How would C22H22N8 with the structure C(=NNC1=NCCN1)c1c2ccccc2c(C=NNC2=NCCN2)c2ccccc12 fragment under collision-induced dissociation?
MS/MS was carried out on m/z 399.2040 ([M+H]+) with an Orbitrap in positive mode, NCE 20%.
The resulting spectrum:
ProductMz  I (%)  assignment
86.0710  100  C3H8N3+
111.0661  59
216.0813  53  C16H10N+
289.1466  71  C18H17N4+
399.2046  46  C22H23N8+
